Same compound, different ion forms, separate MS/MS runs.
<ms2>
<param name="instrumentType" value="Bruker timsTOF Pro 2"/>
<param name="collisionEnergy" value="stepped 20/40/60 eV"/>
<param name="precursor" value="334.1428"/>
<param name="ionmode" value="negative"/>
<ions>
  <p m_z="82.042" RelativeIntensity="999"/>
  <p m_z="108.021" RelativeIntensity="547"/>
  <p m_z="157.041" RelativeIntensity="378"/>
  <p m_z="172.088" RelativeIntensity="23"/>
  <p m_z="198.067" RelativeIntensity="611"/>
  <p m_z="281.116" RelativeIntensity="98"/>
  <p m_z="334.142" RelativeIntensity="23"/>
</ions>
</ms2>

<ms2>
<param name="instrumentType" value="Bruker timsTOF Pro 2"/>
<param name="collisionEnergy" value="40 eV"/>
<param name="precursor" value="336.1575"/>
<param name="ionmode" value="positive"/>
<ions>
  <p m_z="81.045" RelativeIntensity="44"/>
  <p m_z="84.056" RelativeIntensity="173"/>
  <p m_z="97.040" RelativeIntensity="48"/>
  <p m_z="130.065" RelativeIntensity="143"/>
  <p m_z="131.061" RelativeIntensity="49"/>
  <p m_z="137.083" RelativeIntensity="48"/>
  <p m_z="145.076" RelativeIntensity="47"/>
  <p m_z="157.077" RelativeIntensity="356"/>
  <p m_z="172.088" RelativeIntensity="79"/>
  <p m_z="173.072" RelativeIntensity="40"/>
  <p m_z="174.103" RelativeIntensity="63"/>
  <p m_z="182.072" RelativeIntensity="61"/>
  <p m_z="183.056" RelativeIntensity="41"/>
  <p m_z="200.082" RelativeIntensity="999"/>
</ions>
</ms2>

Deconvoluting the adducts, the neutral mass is 335.1501 from 334.1428 as [M-H]-, 335.1502 from 336.1575 as [M+H]+.
FORMULA	C17H17N7O
FRAGMENTS	from the [M-H]- precursor, 281.116 C14H13N6O-; 198.067 C11H8N3O-; 108.021 C4H2N3O-; 82.042 C3H4N3-
SMILES	Cc1nn(-c2ccccc2)cc1NC(=O)Nc1ccn(CCC#N)n1
NAME	1-[1-(2-cyanoethyl)-1H-pyrazol-3-yl]-3-(3-methyl-1-phenyl-1H-pyrazol-4-yl)urea
